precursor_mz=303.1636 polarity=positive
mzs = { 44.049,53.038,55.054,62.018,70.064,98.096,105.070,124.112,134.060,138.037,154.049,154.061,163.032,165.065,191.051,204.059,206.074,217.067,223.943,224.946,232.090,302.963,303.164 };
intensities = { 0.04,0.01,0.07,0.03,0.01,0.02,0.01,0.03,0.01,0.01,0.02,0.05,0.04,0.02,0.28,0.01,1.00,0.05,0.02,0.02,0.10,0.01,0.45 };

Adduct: [M+H]+
Candidate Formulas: C16H22N4S (-0.6 ppm), C15H24ClFN2O (+0.7 ppm), C10H21F3N4O3 (-0.8 ppm), C15H26O4S (+3.8 ppm), C13H23FN4OS (-4.4 ppm); 11 CHNOPSFCl formulas within 5 ppm
Formula: C16H22N4S
Groups: tertiary amine, piperazine, thiophene, pyrimidine
Smiles: c1nc(N2CCN(C3CCC3)CC2)c2cc(CC)sc2n1
Instrument: Orbitrap ID-X
Collision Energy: stepped or merged NCE 20/30/60
